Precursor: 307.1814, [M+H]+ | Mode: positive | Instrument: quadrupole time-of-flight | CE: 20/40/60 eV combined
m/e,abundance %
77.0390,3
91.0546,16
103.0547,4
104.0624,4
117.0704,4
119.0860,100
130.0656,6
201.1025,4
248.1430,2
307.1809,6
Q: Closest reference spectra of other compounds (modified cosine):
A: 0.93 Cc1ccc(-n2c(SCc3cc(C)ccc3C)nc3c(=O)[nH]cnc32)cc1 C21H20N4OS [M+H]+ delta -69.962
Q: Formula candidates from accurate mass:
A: C20H22N2O (+3.0 ppm), C12H23F5N2O (+3.5 ppm), C14H24F2N2O3 (-4.5 ppm), C9H22N8O4 (-7.4 ppm), C17H26N2OS (-8.0 ppm); 17 CHNOPSFCl formulas within 10 ppm
Q: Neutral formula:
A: C20H22N2O
Q: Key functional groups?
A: amide; benzene ring; indole
Q: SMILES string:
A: Cc1ccc(CN(C)C(=O)Cc2c[nH]c3ccccc23)c(C)c1
Q: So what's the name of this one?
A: N-[(2,4-dimethylphenyl)methyl]-2-(1H-indol-3-yl)-N-methylacetamide
